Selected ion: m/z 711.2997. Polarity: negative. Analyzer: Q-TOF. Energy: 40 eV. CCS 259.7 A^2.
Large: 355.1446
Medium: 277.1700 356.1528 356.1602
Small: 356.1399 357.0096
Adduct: [2M-H]-
Formula: C15H24N4O4S
Fragments: 355.1446 C15H23N4O4S-
